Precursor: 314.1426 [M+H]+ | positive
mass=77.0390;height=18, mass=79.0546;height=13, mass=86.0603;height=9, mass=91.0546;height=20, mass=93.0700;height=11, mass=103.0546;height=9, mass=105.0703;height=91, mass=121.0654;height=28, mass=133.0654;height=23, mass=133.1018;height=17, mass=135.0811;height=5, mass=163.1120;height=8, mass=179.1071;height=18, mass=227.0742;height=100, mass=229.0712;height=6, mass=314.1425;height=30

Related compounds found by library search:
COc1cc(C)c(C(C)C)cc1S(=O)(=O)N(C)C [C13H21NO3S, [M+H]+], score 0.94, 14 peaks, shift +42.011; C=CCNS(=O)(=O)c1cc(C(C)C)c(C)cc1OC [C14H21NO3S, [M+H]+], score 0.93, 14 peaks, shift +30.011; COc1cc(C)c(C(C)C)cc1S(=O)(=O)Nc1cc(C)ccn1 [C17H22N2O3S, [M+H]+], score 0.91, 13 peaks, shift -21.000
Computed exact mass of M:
313.1348
Molecular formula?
C15H23NO4S
From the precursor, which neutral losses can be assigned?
C4H9NO (morpholine) to 227.0742
Do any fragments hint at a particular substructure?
91.0546 = benzyl/tropylium, 77.0390 = phenyl
What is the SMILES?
COc1cc(C)c(C(C)C)cc1S(=O)(=O)N1CCOCC1
Instrument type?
Bruker timsTOF Pro 2
Which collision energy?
stepped 20/40/60 eV
CCS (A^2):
171.2
